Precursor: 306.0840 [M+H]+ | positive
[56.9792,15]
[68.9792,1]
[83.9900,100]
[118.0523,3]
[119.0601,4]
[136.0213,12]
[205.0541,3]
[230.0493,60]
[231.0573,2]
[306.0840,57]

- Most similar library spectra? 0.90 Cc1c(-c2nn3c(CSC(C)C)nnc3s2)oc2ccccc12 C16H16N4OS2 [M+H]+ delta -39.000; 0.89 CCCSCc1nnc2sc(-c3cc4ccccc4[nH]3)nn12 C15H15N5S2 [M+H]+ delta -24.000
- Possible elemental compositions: C13H15N5S2 (-0.5 ppm), C13H7N9O (-2.1 ppm), C11H19Cl2F2NO2 (+2.1 ppm), C8H19NO9S (-4.4 ppm); 28 CHNOPSFCl formulas within 5 ppm
- Elemental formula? C13H15N5S2
- Calculated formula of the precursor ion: C13H16N5S2+
- Main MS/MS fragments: 230.0493 C10H8N5S+; 56.9792 C2HS+
- What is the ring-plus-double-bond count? 9
- Connectivity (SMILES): CCCSCc1nnc2sc(-c3ccc(C)nc3)nn12
- Instrument: Orbitrap ID-X, MSn scans merged into one pseudo-MS2
- Collision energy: stepped or merged NCE 20/30/40/60
